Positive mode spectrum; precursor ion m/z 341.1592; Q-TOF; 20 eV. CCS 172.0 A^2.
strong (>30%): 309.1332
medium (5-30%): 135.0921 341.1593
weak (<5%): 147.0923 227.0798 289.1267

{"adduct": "[M+H]+", "candidate_formulas": "C11H25FN6OS2 (+1.2 ppm), C16H19F3N4O (+2.4 ppm), C21H24O2S (+6.5 ppm), C11H26ClN6O2P (-7.1 ppm), C12H26Cl2N6O (-7.6 ppm); 49 CHNOPSFCl formulas within 10 ppm", "formula": "C16H19F3N4O", "groups": "methoxy; pyridine; piperidine; imidazole; trifluoromethyl", "smiles": "COC1(c2nccn2C)CCN(c2ccc(C(F)(F)F)cn2)CC1"}
